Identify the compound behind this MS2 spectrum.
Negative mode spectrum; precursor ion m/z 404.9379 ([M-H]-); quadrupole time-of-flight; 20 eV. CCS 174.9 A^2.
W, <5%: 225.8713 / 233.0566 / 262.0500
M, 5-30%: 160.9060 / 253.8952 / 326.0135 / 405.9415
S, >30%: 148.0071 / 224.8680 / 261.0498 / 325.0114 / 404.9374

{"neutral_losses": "BrH (hydrogen bromide) to 325.0114", "formula": "C13H12BrFN2O3S2", "smiles": "CN(CC(=O)Nc1cccc(F)c1)S(=O)(=O)c1ccc(Br)s1", "name": "N-(3-fluorophenyl)-2-(N-methyl-5-bromothiophene-2-sulfonamido)acetamide"}
